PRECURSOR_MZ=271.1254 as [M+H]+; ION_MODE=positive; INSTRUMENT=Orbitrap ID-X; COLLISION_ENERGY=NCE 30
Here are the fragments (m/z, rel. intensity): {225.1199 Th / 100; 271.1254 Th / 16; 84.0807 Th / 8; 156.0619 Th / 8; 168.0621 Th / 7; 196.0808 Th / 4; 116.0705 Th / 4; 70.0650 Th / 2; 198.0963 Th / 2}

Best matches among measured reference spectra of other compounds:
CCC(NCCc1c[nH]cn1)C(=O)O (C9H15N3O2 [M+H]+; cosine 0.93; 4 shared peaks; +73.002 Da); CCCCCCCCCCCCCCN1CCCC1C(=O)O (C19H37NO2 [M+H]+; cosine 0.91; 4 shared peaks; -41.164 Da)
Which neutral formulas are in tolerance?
C13H16F2N2O2 (+0.5 ppm), C6H16F2N8S (-2.0 ppm), C15H20ClFO (-2.0 ppm), C8H14N8O3 (-2.8 ppm); 12 CHNOPSFCl formulas within 5 ppm
Which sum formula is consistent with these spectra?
C13H16F2N2O2
Calculate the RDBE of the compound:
6
Molecular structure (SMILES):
CC(C(=O)O)N1CCN(c2cc(F)ccc2F)CC1
